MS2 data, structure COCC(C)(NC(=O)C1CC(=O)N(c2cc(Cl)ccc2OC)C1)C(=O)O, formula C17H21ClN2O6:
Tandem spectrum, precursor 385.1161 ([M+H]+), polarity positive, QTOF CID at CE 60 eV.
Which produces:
* '181.0292','66'
* '170.0376','322'
* '164.0269','76'
* '160.0763','448'
* '155.0139','1000'
* '154.0063','929'
* '146.0599','75'
* '145.0524','49'
* '127.0179','50'
* '125.0154','46'
* '117.0577','74'
* '107.0735','83'
* '88.0758','149'
Collision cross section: 187.8
